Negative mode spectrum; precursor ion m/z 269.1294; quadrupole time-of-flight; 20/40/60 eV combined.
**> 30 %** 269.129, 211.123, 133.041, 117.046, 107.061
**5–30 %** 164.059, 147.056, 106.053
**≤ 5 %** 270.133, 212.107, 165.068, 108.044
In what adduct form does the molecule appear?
[M-H]-
Q: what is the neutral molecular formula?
C16H18N2O2
Key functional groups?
amide, alcohol, aniline nitrogen, benzene ring
Molecular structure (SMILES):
Cc1ccccc1CNc1ccccc1NC(=O)CO
Compound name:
2-hydroxy-N-(2-{[(2-methylphenyl)methyl]amino}phenyl)acetamide
